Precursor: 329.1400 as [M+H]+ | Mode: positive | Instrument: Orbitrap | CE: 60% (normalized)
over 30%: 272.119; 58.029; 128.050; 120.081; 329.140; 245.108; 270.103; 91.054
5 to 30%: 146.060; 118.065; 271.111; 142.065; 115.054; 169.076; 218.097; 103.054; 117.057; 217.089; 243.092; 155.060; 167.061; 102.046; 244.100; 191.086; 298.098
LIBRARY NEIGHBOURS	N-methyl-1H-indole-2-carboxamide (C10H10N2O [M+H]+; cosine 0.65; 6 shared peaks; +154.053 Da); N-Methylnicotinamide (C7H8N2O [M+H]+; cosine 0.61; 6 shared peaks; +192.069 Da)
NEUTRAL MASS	328.1324
FORMULA	C20H16N4O
PRECURSOR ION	C20H17N4O+
FRAGMENTS	272.119 C18H14N3+, 270.103 C18H12N3+, 118.065 C8H8N+, 117.057 C8H7N+, 58.029 C2H4NO+
SMILES	CNC(=O)c1ccc(-c2cnc3cnc(-c4ccccc4)cn23)cc1
NAME	AZ32
